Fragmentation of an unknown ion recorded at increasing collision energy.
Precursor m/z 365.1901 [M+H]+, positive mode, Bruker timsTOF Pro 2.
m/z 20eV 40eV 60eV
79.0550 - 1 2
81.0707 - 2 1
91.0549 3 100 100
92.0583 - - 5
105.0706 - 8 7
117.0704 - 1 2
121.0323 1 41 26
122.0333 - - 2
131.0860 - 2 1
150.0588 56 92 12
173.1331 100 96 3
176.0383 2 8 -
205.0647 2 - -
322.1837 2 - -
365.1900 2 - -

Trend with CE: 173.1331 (C13H17+) dominant early, 91.0549 (C7H7+) dominant late.
1. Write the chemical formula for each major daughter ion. 173.1331 C13H17+, 150.0588 C5H12NO2S+, 121.0323 C4H9O2S+, 91.0549 C7H7+
2. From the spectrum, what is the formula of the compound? C19H28N2O3S
3. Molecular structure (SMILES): O=C(NCc1ccc(C2CCCCC2)cc1)N1CCCS(=O)(=O)CC1
